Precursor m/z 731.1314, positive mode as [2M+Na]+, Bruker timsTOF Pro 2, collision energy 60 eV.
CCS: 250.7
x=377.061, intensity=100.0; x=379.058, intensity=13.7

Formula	C15H18N2O4S2
